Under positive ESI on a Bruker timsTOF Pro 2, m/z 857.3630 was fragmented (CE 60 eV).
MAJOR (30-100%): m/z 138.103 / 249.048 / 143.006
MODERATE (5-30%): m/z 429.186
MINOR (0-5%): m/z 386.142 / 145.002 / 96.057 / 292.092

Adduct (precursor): [2M+H]+. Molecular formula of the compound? C23H26ClFN4O. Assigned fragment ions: 249.048 C14H11ClFO+, 143.006 C7H5ClF+, 138.103 C7H12N3+. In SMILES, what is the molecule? CC(NCc1ccc(OCc2c(F)cccc2Cl)cc1)c1nnc2n1CCCCC2.
